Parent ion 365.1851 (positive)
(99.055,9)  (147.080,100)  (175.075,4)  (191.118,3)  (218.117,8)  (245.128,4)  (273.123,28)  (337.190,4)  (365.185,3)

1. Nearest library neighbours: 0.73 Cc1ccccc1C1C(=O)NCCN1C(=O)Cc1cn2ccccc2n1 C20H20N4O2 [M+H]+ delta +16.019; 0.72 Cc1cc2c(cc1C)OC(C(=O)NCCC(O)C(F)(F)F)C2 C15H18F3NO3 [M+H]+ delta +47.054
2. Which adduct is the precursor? [M+H]+
3. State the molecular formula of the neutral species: C22H24N2O3
4. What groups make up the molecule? amide; lactam; methoxy; benzene ring; piperazine
5. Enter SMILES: COc1ccc2c(c1)C(C(=O)N1CCNC(=O)C1c1ccccc1C)CC2
6. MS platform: Orbitrap ID-X
7. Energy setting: NCE 20
